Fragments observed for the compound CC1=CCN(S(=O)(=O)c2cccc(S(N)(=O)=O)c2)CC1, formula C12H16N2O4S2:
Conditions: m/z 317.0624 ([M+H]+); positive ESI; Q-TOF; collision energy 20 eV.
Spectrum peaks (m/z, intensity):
# > 30 %
249.0006,219.9737
# 5–30 %
250.9969,156.0123,221.9706
# ≤ 5 %
231.9730
Collision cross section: 169.5
